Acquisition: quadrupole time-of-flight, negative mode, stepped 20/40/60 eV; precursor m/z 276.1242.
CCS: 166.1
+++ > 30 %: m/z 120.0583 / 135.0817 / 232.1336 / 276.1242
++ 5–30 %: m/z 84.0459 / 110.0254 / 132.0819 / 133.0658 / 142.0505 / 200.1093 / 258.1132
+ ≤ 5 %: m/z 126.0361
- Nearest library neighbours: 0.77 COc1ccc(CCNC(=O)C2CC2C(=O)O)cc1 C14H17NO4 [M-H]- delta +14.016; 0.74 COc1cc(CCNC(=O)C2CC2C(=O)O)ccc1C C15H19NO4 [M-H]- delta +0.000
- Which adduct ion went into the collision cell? [M-H]-
- Candidate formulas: C15H19NO4 (+0.2 ppm), C6H18F3N7S (+6.6 ppm), C13H18F3NO2 (+9.1 ppm); 16 CHNOPSFCl formulas within 10 ppm
- what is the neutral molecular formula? C15H19NO4
- MS2 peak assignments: 232.1336 C14H18NO2-; 135.0817 C9H11O-; 120.0583 C8H8O-
- Rings/DBs: 7
- In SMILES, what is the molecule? COc1ccc(C)cc1CCNC(=O)C1CC1C(=O)O
- Compound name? 2-{[2-(2-methoxy-5-methylphenyl)ethyl]carbamoyl}cyclopropane-1-carboxylic acid
